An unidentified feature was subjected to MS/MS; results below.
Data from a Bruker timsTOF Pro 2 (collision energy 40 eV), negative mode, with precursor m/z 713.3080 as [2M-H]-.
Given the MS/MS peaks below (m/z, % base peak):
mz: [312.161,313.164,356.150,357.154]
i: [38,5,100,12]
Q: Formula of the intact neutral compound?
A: C20H23NO5
Q: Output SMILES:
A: COC(C(=O)N1CCC(Cc2occc2C(=O)O)CC1)c1ccccc1
